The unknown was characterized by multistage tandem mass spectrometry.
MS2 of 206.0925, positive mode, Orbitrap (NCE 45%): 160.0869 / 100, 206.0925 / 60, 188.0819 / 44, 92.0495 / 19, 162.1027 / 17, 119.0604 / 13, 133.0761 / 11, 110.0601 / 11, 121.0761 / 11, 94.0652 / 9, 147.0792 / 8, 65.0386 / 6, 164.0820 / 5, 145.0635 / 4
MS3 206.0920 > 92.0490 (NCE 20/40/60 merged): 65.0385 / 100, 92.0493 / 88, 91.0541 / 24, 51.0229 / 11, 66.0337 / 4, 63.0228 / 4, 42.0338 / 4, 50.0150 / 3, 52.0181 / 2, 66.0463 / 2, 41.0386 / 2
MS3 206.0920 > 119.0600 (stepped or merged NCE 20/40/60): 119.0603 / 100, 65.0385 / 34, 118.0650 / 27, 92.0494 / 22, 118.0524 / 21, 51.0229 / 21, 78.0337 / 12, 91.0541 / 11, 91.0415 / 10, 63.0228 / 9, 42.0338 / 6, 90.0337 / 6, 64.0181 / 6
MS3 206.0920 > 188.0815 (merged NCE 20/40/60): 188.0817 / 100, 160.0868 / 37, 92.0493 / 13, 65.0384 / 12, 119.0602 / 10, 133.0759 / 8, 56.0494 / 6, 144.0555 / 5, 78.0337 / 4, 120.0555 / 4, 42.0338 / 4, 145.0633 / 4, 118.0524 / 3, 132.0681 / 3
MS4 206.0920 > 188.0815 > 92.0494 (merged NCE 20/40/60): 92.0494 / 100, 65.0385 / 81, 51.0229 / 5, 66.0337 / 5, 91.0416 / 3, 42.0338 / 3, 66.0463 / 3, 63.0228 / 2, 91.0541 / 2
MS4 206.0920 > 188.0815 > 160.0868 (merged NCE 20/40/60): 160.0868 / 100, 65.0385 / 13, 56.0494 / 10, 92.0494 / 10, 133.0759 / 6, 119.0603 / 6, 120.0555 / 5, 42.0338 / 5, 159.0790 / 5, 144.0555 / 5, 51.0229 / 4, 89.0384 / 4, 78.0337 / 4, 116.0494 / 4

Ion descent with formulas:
C10H12N3O2+ -(H2O)-> C10H10N3O+ -(CO)-> C9H10N3+
1. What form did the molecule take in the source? [M+H]+
2. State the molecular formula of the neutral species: C10H11N3O2
3. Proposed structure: OC(=O)c1cc2c(C)nn(C)c2nc1C
